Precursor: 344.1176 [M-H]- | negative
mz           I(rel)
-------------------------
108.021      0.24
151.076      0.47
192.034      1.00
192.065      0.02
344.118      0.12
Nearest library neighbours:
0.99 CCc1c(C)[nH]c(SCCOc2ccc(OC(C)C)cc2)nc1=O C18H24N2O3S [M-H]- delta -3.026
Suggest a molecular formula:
C16H19N5O2S
Can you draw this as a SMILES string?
CCCOc1ccc(OCCSc2nc3ncnc(N)c3[nH]2)cc1
MS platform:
Orbitrap ID-X
Which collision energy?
NCE 20
